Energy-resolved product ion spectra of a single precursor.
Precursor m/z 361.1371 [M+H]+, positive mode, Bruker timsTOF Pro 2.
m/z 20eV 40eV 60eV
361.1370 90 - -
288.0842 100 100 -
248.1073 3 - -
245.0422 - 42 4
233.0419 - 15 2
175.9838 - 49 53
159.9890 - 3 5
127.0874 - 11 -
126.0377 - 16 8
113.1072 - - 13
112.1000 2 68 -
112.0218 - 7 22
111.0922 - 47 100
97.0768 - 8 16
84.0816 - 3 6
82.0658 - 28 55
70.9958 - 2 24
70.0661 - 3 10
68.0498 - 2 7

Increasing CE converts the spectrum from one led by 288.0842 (C11H18N3O2S2+) to one led by 111.0922 (C6H11N2+).
Fragments: 288.0842 C11H18N3O2S2+, 245.0422 C9H13N2O2S2+, 233.0419 C8H13N2O2S2+, 175.9838 C5H6NO2S2+, 127.0874 C6H11N2O+, 113.1072 C6H13N2+, 112.1000 C6H12N2+, 112.0218 C5H6NS+
Formula: C14H24N4O3S2
Name: 2-{4-[(2,4-dimethyl-1,3-thiazol-5-yl)sulfonyl]-1,4-diazepan-1-yl}-N-ethylacetamide
Smiles: CCNC(=O)CN1CCCN(S(=O)(=O)c2sc(C)nc2C)CC1
